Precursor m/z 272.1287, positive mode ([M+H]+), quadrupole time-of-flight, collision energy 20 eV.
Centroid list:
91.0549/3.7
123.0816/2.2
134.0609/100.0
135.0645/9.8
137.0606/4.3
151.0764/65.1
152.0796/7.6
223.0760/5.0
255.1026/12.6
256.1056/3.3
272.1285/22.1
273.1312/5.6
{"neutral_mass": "271.1208", "precursor_ion": "C16H18NO3+", "fragments": "255.1026 C16H15O3+; 223.0760 C15H11O2+; 151.0764 C9H11O2+; 137.0606 C8H9O2+; 134.0609 C8H8NO+", "neutral_losses": "H3N (ammonia) to 255.1026", "diagnostic_ions": "91.0549 = benzyl/tropylium", "formula": "C16H17NO3", "rdbe": "9", "groups": "amide, methoxy, benzene ring", "smiles": "COc1cc(C)ccc1OCc1cccc(C(N)=O)c1", "name": "3-[(2-methoxy-4-methylphenoxy)methyl]benzamide"}
